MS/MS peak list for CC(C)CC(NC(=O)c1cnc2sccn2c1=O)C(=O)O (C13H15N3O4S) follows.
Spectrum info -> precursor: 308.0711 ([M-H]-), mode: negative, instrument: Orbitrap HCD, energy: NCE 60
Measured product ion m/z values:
+++ (above 30% of base peak): 97.9939, 99.0018, 162.1030, 206.0927 | ++ (5-30%): 41.9981 [CNO-], 57.9752, 65.0140, 82.0657 [C5H8N-], 93.0089, 135.0922, 149.0224, 150.9966 [C6H3N2OS-]
